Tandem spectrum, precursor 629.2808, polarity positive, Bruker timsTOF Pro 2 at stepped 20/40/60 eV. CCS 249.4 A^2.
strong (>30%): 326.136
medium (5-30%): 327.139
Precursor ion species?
[2M+Na]+
Give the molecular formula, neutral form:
C17H21NO4
What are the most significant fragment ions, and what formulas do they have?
326.136 C17H21NNaO4+
